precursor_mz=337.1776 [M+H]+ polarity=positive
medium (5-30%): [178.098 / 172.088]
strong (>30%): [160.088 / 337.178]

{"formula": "C18H20N6O", "precursor_ion": "C18H21N6O+", "groups": "amide, pyridine, pyrazole", "smiles": "CN(C)C(=O)c1ccnc(NCc2cn(C)nc2-c2cccnc2)c1", "name": "N,N-dimethyl-2-({[1-methyl-3-(pyridin-3-yl)-1H-pyrazol-4-yl]methyl}amino)pyridine-4-carboxamide", "instrument": "Bruker timsTOF Pro 2", "collision_energy": "20 eV", "ccs": "176.2"}
